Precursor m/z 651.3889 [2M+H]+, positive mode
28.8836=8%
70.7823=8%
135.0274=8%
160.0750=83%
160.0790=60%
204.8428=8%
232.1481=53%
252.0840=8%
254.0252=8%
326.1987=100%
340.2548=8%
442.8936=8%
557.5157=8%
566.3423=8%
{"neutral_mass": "325.1903", "formula": "C18H23N5O", "groups": "amide, pyridine", "smiles": "Cc1nc(C2CC2)ccc1C(=O)N(C)Cc1nnc(C2CC2)n1C", "instrument": "Bruker timsTOF Pro 2", "collision_energy": "60 eV", "ccs": "254.6"}
